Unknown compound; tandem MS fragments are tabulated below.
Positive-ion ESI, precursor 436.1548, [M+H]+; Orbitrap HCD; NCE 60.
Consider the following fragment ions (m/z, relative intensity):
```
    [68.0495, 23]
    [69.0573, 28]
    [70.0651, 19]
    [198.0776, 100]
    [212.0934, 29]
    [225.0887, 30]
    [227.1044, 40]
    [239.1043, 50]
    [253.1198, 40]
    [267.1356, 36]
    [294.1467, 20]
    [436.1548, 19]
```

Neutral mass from [M+H]+: 436.1548 - 1.0073 = 435.1475 Da.
Accurate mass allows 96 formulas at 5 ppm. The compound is C21H21N7O2S (-0.5 ppm, 15 rings plus double bonds).
Taking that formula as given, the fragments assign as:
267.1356 C14H15N6+, loss of C7H7NO2S
253.1198 C13H13N6+, loss of C8H9NO2S
239.1043 C12H11N6+, loss of C9H11NO2S
227.1044 C11H11N6+, loss of C10H11NO2S
225.0887 C11H9N6+, loss of C10H13NO2S
198.0776 C10H8N5+, loss of C11H14N2O2S
69.0573 C4H7N+, loss of C17H15N6O2S
This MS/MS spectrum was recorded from O=S(=O)(c1ccccc1)N1CCCN(c2ccc3nnc(-c4cccnc4)n3n2)CC1, which has the formula C21H21N7O2S.
